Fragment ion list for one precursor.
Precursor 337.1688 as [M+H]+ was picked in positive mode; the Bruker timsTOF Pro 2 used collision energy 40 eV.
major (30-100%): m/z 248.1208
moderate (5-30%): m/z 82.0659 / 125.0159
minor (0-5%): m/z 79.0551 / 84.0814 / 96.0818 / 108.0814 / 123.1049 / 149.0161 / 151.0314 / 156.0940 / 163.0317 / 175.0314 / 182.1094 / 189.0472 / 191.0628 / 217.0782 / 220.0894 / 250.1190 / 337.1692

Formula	C18H25ClN2O2
Smiles	COCC(=O)NC(c1ccc(Cl)cc1)C1CC2CCC(C1)N2C
